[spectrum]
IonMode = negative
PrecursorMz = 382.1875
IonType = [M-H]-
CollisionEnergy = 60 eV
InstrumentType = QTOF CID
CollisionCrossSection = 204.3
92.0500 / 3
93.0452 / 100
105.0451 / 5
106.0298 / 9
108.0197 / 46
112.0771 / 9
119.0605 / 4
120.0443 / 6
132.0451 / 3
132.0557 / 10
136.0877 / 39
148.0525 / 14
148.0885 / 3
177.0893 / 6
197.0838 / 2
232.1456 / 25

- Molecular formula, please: C20H25N5O3
- Ring/double-bond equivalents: 11
- Structural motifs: carboxylic acid; amide; pyridine; piperidine; pyrazole
- Canonical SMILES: O=C(O)c1cccc(N2CCCC(c3n[nH]cc3NC(=O)C3CCCC3)C2)n1
- Which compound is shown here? 6-[3-(4-cyclopentaneamido-1H-pyrazol-3-yl)piperidin-1-yl]pyridine-2-carboxylic acid
